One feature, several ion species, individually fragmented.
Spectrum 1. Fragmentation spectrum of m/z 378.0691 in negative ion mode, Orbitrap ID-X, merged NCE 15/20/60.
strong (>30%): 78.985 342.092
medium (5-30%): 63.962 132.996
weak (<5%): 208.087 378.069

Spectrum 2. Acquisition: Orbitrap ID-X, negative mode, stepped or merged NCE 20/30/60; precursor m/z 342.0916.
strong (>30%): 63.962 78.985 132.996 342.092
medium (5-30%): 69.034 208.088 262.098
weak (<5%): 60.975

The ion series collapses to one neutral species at 343.0997 from 378.0691 as [M+Cl]-, 343.0989 from 342.0916 as [M-H]-.
FORMULA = C17H17N3O3S
FRAGMENTS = from the [M+Cl]- precursor, 342.092 C17H16N3O3S-, 208.087 C13H10N3-, 132.996 C4H5O3S-, 78.985 CH3O2S-, 63.962 O2S-
SMILES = CS(=O)(=O)CCC(=O)Nc1ccc(-n2cnc3ccccc32)cc1
